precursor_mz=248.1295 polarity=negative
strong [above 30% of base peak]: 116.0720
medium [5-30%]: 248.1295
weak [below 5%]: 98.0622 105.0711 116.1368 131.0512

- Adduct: [M-H]-
- what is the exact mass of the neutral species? 249.1365
- Which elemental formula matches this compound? C14H19NO3
- Hydrogen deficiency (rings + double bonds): 6
- Resolved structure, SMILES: Cc1cccc(CC(=O)NC(C)CCC(=O)O)c1
- Exam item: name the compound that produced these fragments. 4-[2-(3-methylphenyl)acetamido]pentanoic acid
- Instrument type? Bruker timsTOF Pro 2
- Collision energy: stepped 20/40/60 eV
- Collision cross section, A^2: 161.6
